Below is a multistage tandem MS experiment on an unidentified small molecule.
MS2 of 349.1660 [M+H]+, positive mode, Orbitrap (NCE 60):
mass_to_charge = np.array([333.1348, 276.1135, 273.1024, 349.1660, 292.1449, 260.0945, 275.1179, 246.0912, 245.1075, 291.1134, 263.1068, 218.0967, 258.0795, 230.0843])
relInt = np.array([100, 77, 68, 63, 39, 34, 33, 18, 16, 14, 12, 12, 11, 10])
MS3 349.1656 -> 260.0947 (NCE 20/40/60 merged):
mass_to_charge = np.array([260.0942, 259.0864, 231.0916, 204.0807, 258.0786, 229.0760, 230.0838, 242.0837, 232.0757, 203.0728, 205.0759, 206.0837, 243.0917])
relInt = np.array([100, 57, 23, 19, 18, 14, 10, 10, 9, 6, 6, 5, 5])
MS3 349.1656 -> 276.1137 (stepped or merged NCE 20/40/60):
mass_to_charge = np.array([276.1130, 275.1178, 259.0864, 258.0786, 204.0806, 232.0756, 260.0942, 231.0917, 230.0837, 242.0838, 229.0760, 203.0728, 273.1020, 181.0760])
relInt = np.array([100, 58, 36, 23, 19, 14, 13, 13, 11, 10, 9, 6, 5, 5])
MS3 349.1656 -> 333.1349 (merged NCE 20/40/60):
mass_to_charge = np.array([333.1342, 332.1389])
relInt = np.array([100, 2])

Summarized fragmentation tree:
C20H21N4O2+ -(C3H9N2O)-> C17H12N2O+
C20H21N4O2+ -(C3H7NO)-> C17H14N3O+
C20H21N4O2+ -(CH4)-> C19H17N4O2+
Q: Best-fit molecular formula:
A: C20H20N4O2
Q: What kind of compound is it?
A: Organoheterocyclic compounds > Pyridines and derivatives > Bipyridines and oligopyridines
Q: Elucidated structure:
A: CCc1c(-c2ccc(C(=O)NC)nc2)cnc(N)c1-c1ccc(O)cc1
